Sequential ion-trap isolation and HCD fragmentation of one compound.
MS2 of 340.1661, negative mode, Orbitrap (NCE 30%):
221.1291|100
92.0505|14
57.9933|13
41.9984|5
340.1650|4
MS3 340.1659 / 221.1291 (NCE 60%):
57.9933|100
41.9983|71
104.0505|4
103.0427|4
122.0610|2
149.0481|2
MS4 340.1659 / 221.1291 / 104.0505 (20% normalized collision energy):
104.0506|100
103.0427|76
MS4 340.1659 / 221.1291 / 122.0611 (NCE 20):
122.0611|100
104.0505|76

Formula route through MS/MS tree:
C19H22N3O3-, minus C7H5NO gives C12H17N2O2-, minus C5H11NO2 gives C7H6N-
C19H22N3O3-, minus C7H5NO gives C12H17N2O2-, minus C5H9NO gives C7H8NO-
PRECURSOR_TYPE: [M-H]-. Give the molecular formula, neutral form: C19H23N3O3. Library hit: Nexturastat A. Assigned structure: CCCCN(Cc1ccc(C(=O)NO)cc1)C(=O)Nc1ccccc1.
